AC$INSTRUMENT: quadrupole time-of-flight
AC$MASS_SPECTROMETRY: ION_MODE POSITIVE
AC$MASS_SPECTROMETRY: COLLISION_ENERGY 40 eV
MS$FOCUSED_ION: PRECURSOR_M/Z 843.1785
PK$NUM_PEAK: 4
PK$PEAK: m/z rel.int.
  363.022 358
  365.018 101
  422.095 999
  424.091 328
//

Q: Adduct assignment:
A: [2M+H]+
Q: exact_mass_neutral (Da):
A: 421.0863
Q: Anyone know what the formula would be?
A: C19H20ClN3O4S
Q: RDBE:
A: 11
